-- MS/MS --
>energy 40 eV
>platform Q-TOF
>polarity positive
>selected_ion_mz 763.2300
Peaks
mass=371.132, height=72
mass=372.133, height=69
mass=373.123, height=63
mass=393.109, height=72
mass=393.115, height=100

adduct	[2M+Na]+
formula	C19H19ClN4O2
